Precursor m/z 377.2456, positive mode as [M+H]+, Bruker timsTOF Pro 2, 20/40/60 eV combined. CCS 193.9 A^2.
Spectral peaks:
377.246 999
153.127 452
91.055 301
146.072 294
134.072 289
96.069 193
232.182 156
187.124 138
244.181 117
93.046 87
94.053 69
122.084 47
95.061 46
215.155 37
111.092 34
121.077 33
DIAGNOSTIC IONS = 91.055 = benzyl/tropylium
FORMULA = C22H28N6
RDBE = 12
SMILES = c12ccccn1c(CCNC1CC3CN(Cc4ccccc4)CCN3C1)nn2
